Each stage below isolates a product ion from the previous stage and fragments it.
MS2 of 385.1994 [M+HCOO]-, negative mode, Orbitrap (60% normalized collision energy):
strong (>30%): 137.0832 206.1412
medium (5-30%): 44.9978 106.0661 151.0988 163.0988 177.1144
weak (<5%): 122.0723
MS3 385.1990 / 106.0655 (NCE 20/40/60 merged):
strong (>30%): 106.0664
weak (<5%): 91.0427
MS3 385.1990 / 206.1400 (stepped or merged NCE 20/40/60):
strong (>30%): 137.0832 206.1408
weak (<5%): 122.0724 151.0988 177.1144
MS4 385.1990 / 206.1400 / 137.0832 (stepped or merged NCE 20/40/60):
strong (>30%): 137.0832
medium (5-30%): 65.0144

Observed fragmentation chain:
C19H25N6O3-, minus C12H17N5O3 gives C7H8N-
C19H25N6O3-, minus C9H9NO3 gives C10H16N5-, minus C4H7N gives C6H9N4-
Q: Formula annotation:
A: C18H24N6O
Q: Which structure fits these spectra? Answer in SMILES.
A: Cc1cccc(NC(=O)N2CCN(c3cnnc(N(C)C)c3)CC2)c1
